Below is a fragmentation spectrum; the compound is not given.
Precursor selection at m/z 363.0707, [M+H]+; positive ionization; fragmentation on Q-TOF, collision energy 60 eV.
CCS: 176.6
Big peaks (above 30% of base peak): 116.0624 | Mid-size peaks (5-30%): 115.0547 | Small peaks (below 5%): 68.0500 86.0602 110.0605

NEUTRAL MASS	362.0630
PRECURSOR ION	C17H20BrN2O2+
FORMULA	C17H19BrN2O2
GROUPS	amide, benzene ring, aryl bromide
SMILES	Cc1noc(C)c1CCC(=O)NC1CCc2c(Br)cccc21
